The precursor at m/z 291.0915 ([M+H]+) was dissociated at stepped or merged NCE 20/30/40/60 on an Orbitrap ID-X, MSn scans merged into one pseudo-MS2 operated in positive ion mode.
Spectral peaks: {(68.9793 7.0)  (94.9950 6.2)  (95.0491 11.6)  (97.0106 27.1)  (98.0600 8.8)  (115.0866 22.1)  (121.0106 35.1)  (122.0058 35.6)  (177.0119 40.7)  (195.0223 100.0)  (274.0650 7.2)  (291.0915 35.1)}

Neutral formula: C13H14N4O2S. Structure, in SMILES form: NC(=O)C1CCN(C(=O)c2cc(-c3cccs3)[nH]n2)C1. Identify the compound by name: 1-[3-(thiophen-2-yl)-1H-pyrazole-5-carbonyl]pyrrolidine-3-carboxamide.
